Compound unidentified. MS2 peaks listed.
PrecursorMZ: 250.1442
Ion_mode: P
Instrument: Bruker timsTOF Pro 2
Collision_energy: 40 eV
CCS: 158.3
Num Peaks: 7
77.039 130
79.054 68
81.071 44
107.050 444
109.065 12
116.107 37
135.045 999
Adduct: [M+H]+
What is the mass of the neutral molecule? 249.1365
Calculated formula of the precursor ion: C14H20NO3+
Major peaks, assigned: 135.045 C8H7O2+, 107.050 C7H7O+, 77.039 C6H5+
Assign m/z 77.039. C6H5+
Neutral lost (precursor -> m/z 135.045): C6H13NO
Any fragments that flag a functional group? 77.039 = phenyl
So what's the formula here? C14H19NO3
Calc. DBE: 6
Does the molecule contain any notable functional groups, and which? amide; phenol; alcohol; benzene ring
Q: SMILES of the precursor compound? Cc1cc(O)ccc1C(=O)NC1CCCC1CO
